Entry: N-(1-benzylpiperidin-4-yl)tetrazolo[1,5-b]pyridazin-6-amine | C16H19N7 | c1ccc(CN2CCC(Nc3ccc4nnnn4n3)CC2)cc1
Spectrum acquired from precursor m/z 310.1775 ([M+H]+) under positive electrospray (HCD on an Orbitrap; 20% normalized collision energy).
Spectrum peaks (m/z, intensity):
**up to 5%** 163.098 / 199.098 / 84.081 / 201.114 / 175.136 / 117.070 / 42.034 / 118.065 / 111.066
**5 to 30%** 172.112 / 120.081 / 310.178 / 82.065
**over 30%** 91.054 / 174.128 / 146.096
